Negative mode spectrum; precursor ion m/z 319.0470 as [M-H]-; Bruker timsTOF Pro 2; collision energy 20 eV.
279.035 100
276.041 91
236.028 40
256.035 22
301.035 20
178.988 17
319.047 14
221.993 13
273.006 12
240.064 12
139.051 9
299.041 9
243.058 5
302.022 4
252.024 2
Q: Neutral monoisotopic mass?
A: 320.0539
Q: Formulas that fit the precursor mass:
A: C13H12ClF3N2O2 (+1.1 ppm), C10H22Cl2N2OS2 (-2.5 ppm), C9H21O6PS2 (+8.0 ppm); 86 CHNOPSFCl formulas within 10 ppm
Q: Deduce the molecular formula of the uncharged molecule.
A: C13H12ClF3N2O2
Q: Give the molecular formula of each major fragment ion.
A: 301.035 C13H9ClF3N2O-, 279.035 C13H9ClFN2O2-, 276.041 C12H10ClF3NO-, 256.035 C12H9ClF2NO-, 236.028 C12H8ClFNO-
Q: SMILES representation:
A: NC(=O)C1CCCN1C(=O)c1ccc(Cl)c(C(F)(F)F)c1
